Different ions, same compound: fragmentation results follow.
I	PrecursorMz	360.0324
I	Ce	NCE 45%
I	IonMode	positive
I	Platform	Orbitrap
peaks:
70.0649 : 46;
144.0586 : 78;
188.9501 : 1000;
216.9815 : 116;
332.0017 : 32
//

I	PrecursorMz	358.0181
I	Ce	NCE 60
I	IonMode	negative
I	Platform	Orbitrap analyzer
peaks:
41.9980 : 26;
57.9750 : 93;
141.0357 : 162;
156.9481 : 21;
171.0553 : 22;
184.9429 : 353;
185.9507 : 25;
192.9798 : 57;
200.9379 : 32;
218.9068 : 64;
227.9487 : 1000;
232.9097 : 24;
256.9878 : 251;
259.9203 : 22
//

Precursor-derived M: 359.0251 from 360.0324 as [M+H]+; 359.0254 from 358.0181 as [M-H]-.
{"formula": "C14H15Cl2N3O2S", "fragments": "from the [M+H]+ precursor, 332.0017 C12H12Cl2N3O2S+, 216.9815 C9H7Cl2O2+, 188.9501 C7H3Cl2O2+, 144.0586 C5H10N3S+", "smiles": "CCOc1c(Cl)cc(C(=O)Nc2nnc(C(C)C)s2)cc1Cl"}
